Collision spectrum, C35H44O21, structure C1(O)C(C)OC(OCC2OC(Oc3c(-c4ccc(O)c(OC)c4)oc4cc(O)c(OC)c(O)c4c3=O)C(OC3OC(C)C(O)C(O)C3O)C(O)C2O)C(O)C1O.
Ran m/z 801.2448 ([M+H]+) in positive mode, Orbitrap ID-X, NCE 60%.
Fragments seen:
+++ over 30%: 332.0529 [C16H12O8+] | ++ 5 to 30%: 71.0489 [C4H7O+]; 85.0281 [C4H5O2+]; 317.0298; 331.0454 [C16H11O8+]; 347.0765 [C17H15O8+] | + up to 5%: 57.0333 [C3H5O+]; 83.0488 [C5H7O+]; 111.0440 [C6H7O2+]; 261.0394; 289.0349; 303.0502 [C15H11O7+]; 304.0577 [C15H12O7+]
